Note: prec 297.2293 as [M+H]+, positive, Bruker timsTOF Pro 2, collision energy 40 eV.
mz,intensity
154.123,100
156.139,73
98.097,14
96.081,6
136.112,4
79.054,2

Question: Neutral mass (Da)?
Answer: 296.2212
Question: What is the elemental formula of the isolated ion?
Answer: C15H29N4O2+
Question: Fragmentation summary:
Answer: 156.139 C9H18NO+; 154.123 C9H16NO+; 136.112 C9H14N+; 98.097 C6H12N+; 96.081 C6H10N+
Question: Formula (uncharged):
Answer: C15H28N4O2
Question: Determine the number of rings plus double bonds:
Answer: 4
Question: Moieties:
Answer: alcohol, tertiary amine, piperidine
Question: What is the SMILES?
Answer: CCc1nnc(CN(C)CC2CCN(CC(C)O)CC2)o1
